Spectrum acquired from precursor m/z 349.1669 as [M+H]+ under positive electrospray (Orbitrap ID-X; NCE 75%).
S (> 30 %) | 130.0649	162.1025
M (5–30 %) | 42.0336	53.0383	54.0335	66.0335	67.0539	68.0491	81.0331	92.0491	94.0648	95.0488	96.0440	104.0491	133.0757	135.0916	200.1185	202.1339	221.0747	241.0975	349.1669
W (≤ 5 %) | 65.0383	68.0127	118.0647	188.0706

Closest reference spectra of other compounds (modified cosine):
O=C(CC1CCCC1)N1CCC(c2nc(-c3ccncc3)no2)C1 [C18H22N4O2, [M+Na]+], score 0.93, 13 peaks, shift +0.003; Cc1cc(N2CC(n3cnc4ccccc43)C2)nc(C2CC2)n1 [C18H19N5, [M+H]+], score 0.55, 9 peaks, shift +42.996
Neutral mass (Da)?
348.1586
Candidate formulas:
C15H23F3N4S (+0.2 ppm), C17H21FN4O3 (-0.4 ppm), C18H25N2O3P (-1.9 ppm), C20H20N4O2 (+2.9 ppm); 30 CHNOPSFCl formulas within 5 ppm
Which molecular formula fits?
C20H20N4O2
Deduce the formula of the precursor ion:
C20H21N4O2+
SMILES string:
Cc1cc(N2CC3C(=O)N(c4ccccc4)C(=O)C3C2)nc(C2CC2)n1
